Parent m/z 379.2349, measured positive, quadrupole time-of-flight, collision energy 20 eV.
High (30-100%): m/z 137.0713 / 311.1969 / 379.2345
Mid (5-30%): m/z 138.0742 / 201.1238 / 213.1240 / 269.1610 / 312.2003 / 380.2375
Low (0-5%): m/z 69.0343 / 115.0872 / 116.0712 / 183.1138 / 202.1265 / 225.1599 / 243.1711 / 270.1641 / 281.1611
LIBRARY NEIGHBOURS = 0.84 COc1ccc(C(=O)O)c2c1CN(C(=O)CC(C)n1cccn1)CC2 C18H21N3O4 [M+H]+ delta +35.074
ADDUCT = [M+H]+
NEUTRAL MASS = 378.2267
CANDIDATE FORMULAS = C20H26N8 (-1.1 ppm), C19H30N4O4 (+2.4 ppm), C14H30F4N4O3 (+5.9 ppm), C10H29F3N10S (+7.1 ppm), C19H35FO4S (+9.6 ppm); 35 CHNOPSFCl formulas within 10 ppm
FORMULA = C19H30N4O4
FRAGMENTS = 311.1969 C16H27N2O4+, 269.1610 C12H21N4O3+, 225.1599 C12H21N2O2+, 213.1240 C10H17N2O3+, 201.1238 C9H17N2O3+, 137.0713 C7H9N2O+, 115.0872 C5H11N2O+
SMILES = c1ccn(C(C)CC(=O)N2CCN(C(=O)COC)C3(CCOCC3)CC2)n1
NAME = 1-[7-(2-methoxyacetyl)-3-oxa-7,10-diazaspiro[5.6]dodecan-10-yl]-3-(1H-pyrazol-1-yl)butan-1-one
